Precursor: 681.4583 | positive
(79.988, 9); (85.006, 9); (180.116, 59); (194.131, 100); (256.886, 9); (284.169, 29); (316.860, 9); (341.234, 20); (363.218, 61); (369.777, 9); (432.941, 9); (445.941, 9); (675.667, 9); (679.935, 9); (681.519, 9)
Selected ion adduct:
[2M+H]+
Suggest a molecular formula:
C20H28N4O
Which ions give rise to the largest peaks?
341.234 C20H29N4O+, 85.006 C7H+
Name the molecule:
4-benzyl-2-methyl-1-[1-(propan-2-yl)-1H-imidazole-4-carbonyl]-1,4-diazepane
In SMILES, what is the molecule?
CC1CN(Cc2ccccc2)CCCN1C(=O)c1cn(C(C)C)cn1
Instrument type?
Bruker timsTOF Pro 2
Energy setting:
60 eV
Collision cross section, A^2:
252.7
